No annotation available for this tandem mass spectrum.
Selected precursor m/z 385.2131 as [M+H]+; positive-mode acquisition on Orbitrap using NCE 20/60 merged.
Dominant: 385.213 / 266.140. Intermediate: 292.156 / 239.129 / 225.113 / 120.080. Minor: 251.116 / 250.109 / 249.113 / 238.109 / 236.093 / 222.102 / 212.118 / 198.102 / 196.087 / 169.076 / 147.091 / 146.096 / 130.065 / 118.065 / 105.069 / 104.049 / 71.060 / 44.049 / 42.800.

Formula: C23H24N6
Smiles: Cc1ccc(C)c(-n2ncc3c(N4CCN(c5ccccc5)CC4)ncnc32)c1
